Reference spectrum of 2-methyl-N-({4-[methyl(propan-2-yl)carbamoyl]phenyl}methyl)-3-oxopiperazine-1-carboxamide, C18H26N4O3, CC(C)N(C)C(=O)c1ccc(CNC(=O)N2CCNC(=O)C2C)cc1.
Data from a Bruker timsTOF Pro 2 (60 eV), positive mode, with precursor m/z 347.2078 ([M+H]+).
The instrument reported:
S (> 30 %): [91.055 / 160.040]
M (5–30 %): [87.092 / 89.039 / 90.046 / 113.072 / 118.042 / 120.081]
Ion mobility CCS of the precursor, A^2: 179.2
